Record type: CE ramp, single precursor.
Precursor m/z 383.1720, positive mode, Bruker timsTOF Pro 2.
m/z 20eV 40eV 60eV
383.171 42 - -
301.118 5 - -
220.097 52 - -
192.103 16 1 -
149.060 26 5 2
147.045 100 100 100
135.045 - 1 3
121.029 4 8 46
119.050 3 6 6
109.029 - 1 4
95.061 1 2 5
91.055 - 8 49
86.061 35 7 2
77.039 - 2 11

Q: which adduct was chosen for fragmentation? [M+H]+. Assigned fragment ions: 220.097 C12H14NO3+; 192.103 C11H14NO2+; 149.060 C9H9O2+; 147.045 C9H7O2+; 121.029 C7H5O2+; 91.055 C7H7+; 86.061 C4H8NO+; 77.039 C6H5+. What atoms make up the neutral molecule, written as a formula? C20H22N4O4. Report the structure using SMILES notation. C(c1cc(C(=O)N(CC)CC2COc3ccccc3O2)no1)n1cc(C)cn1.
